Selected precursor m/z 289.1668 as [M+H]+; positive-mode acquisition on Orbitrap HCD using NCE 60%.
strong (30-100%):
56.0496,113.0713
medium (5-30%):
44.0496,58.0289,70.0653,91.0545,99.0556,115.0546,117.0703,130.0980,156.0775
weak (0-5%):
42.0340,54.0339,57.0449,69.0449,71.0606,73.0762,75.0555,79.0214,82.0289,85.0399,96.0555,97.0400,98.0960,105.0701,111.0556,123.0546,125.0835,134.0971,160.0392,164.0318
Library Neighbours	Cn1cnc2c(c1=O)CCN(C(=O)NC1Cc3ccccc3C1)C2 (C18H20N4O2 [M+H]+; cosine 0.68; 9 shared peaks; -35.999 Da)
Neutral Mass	288.1586
Formula	C15H20N4O2
Fragments	117.0703 C9H9+, 115.0546 C9H7+, 113.0713 C5H9N2O+, 99.0556 C4H7N2O+, 91.0545 C7H7+, 58.0289 C2H4NO+, 56.0496 C3H6N+, 44.0496 C2H6N+
Smiles	CNC(=O)NC1CN(C(=O)NC2CC2c2ccccc2)C1
